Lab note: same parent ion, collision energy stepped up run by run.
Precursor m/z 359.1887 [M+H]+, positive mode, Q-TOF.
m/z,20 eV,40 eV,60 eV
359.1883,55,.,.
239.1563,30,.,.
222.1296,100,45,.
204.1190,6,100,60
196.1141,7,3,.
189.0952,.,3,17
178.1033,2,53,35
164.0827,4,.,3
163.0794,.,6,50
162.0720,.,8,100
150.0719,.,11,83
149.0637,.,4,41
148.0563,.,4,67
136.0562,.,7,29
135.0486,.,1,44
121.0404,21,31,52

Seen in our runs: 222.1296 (C13H17FNO+) tops the low-energy scan, 162.0720 (C10H9FN+) tops the high-energy scan.
Fragments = 239.1563 C13H20FN2O+; 222.1296 C13H17FNO+; 204.1190 C13H15FN+; 189.0952 C12H12FN+; 178.1033 C11H13FN+; 163.0794 C10H10FN+; 162.0720 C10H9FN+; 150.0719 C9H9FN+
Formula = C19H23FN4O2
Smiles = CC(NC(=O)Nc1cccnc1)c1cc(F)ccc1N1CCC(O)CC1
